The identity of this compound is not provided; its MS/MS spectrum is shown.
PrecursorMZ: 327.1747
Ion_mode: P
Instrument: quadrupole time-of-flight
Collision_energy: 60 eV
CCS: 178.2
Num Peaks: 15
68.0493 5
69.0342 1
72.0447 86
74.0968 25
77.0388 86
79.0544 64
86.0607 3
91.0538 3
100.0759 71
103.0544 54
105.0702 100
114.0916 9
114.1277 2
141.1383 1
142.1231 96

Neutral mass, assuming [M+H]+: 327.1747 - 1.0073 = 326.1674 Da.
Taking C16H26N2O3S from the 37 candidates at 10 ppm (+3.1 ppm error, RDBE 5).
Formulas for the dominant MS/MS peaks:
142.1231 C8H16NO+, loss of C8H11NO2S
114.0916 C6H12NO+, loss of C10H15NO2S
105.0702 C8H9+, loss of C8H18N2O3S
103.0544 C8H7+, loss of C8H20N2O3S
100.0759 C5H10NO+, loss of C11H17NO2S
77.0388 C6H5+, loss of C10H22N2O3S; phenyl
74.0968 C4H12N+, loss of C12H15NO3S
72.0447 C3H6NO+, loss of C13H21NO2S
68.0493 C4H6N+, loss of C12H21NO3S
Annotation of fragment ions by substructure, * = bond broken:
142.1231 *CCCC(=O)N(CC)CC
114.0916 *CC(=O)N(CC)CC
105.0702 *c1ccc(C)cc1C
103.0544 *c1ccc(C)cc1C
The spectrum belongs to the C16H26N2O3S compound CCN(CC)C(=O)CCCNS(=O)(=O)c1ccc(C)cc1C.
